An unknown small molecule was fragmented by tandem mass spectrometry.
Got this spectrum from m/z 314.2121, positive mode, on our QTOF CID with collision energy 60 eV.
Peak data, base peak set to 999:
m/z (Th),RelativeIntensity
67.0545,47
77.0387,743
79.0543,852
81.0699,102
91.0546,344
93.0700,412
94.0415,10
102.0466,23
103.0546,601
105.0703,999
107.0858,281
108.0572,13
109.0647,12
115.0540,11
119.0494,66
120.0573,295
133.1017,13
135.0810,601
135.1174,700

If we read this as [M+H]+, the neutral should be 314.2121 - 1.0073 = 313.2048 Da.
Within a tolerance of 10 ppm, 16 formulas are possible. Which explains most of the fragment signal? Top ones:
C13H27N7S -0.1 ppm, 84%
C17H28FNO3 -1.6 ppm, 89%
C20H27NO2 +2.1 ppm, 100%
C13H24FN7O +7.0 ppm, 100%
C17H31NO2S -8.7 ppm, 89%
Parsimony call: C20H27NO2 (+2.1 ppm, RDBE 8) beats C13H24FN7O, which covers the fragments equally but needs more heteroatom kinds.
With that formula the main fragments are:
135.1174 C10H15+, loss of C10H13NO2
135.0810 C9H11O+, loss of C11H17NO
105.0703 C8H9+, loss of C12H19NO2
103.0546 C8H7+, loss of C12H21NO2
93.0700 C7H9+, loss of C13H19NO2
79.0543 C6H7+, loss of C14H21NO2
77.0387 C6H5+, loss of C14H23NO2; phenyl
Substructure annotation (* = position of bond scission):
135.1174 *C12CC3CC(CC(C3)C1)C2
135.0810 *CCc1ccc(OC)cc1
105.0703 *CCc1ccc(*)cc1
103.0546 *CCc1ccc(*)cc1
Candidate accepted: COc1ccc(CCNC(=O)C23CC4CC(CC(C4)C2)C3)cc1, C20H27NO2.
